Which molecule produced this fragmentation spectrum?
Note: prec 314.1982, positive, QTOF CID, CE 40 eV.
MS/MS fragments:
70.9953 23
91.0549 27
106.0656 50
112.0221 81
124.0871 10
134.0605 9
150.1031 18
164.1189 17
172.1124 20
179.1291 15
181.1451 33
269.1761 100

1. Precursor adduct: [M+H]+
2. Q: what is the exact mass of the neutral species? 313.1903
3. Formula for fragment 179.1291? C9H15N4+
4. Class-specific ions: 91.0549 = benzyl/tropylium
5. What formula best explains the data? C17H23N5O
6. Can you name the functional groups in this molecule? amide, tertiary amine, benzene ring, piperidine
7. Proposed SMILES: C1(c2n[nH]c(CC)n2)CCN(C(C(N)=O)c2ccccc2)CC1
